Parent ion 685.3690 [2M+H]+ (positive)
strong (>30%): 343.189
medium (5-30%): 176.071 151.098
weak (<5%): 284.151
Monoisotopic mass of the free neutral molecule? 342.1804
Q: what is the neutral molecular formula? C17H22N6O2
Can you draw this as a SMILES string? O=C(c1cccc(CNC(C)=O)c1)N1CCCC1c1nc(N)n(C)n1
Putative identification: N-({3-[2-(5-amino-1-methyl-1H-1,2,4-triazol-3-yl)pyrrolidine-1-carbonyl]phenyl}methyl)acetamide
Which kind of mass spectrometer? Bruker timsTOF Pro 2
Collision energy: 20/40/60 eV combined
Collision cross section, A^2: 250.7
